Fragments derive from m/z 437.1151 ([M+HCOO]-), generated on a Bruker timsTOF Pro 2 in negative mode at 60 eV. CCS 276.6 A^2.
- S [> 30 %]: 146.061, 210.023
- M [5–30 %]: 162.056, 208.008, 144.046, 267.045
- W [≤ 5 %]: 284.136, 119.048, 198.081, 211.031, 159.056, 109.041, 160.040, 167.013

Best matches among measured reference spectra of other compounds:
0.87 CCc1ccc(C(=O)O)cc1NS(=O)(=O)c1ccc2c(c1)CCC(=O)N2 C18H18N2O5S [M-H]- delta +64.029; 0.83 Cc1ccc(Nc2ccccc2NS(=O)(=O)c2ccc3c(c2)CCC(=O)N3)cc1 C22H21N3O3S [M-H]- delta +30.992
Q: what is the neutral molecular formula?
C17H20N4O5S
What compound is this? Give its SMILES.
CCc1noc(C2CC(O)CN2S(=O)(=O)c2ccc3c(c2)C(=O)NCC3)n1
